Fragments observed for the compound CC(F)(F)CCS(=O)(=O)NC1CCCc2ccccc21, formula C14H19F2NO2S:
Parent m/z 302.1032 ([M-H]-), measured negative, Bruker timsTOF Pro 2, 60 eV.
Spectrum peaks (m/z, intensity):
63.9629 100
64.9710 29
77.9656 7
78.9736 6
79.9822 21
144.0822 4
Ion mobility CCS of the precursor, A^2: 167.4
